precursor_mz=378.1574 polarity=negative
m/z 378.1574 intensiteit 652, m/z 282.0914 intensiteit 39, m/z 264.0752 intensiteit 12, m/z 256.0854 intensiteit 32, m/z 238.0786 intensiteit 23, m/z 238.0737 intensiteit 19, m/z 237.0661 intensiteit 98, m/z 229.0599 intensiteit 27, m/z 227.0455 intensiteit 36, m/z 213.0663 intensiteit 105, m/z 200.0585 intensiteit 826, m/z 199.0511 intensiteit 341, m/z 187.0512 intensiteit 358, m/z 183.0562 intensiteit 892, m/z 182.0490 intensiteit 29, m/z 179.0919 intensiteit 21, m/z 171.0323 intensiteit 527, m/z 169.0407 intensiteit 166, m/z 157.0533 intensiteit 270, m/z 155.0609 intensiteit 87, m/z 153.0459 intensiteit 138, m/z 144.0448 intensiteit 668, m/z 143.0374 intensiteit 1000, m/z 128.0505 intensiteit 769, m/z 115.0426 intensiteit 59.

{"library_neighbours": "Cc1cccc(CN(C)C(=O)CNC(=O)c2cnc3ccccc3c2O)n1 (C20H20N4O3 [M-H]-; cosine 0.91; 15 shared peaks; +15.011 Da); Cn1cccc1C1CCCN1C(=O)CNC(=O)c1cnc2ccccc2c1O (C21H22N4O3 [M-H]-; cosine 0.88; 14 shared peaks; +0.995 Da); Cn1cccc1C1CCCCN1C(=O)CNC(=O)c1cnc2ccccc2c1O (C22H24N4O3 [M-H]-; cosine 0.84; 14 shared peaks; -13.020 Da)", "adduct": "[M-H]-", "candidate_formulas": "C13H26F4N3O3P (-0.3 ppm), C20H21N5O3 (+0.6 ppm), C14H28F3NO5S (+1.7 ppm), C11H28Cl2FN7O2 (-5.0 ppm), C11H26N9O2PS (-5.5 ppm); 77 CHNOPSFCl formulas within 10 ppm", "formula": "C20H21N5O3", "smiles": "Cn1ccnc1CN(C(=O)CNC(=O)c1cnc2ccccc2c1O)C1CC1", "instrument": "Bruker timsTOF Pro 2", "collision_energy": "40 eV", "ccs": "196.6"}
